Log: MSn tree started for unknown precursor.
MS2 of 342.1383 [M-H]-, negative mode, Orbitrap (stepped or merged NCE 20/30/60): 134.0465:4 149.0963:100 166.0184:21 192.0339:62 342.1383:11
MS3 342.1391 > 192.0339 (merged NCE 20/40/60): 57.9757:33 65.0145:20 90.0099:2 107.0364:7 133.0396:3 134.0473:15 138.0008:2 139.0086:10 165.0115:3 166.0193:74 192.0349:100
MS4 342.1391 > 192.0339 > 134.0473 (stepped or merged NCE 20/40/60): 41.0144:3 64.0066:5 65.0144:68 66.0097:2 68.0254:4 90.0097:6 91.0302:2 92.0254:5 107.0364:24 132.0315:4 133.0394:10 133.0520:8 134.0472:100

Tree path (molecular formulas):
C17H20N5OS- -(C10H14O)-> C7H6N5S- -(C2H2S)-> C5H4N5-
What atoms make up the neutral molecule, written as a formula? C17H21N5OS. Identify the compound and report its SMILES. Cc1ccc(C(C)C)c(OCCSc2nc3ncnc(N)c3[nH]2)c1.
